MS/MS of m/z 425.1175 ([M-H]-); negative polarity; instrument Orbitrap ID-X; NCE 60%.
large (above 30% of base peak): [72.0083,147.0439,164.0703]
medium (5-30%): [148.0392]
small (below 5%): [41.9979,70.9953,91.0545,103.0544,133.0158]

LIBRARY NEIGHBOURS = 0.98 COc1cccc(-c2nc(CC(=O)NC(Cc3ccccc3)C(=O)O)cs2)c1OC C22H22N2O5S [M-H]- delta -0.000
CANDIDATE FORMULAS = C22H22N2O5S (-0.4 ppm), C13H24FN6O5PS (-0.7 ppm), C20H24FO7P (+1.0 ppm), C12H23N6O9P (-3.8 ppm); 126 CHNOPSFCl formulas within 5 ppm
FORMULA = C22H22N2O5S
GROUPS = carboxylic acid, amide, methoxy, benzene ring, thiazole
SMILES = c1(OC)ccc(-c2nc(CC(=O)NC(Cc3ccccc3)C(=O)O)cs2)cc1OC
